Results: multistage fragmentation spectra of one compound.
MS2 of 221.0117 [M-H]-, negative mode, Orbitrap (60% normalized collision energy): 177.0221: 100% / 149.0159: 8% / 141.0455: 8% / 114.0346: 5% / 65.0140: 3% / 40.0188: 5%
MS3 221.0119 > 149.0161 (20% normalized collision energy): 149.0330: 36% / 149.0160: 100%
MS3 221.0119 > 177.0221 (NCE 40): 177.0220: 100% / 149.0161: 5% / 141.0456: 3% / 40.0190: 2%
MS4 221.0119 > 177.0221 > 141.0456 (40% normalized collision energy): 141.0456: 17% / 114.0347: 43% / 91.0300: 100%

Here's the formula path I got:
C10H6ClN2O2- -(CO2)-> C9H6ClN2- -(ClH)-> C9H5N2-
{"formula": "C10H7ClN2O2", "smiles": "O=C(O)c1cn[nH]c1-c1ccc(Cl)cc1", "name": "3-(4-chlorophenyl)-1H-pyrazole-4-carboxylic acid"}
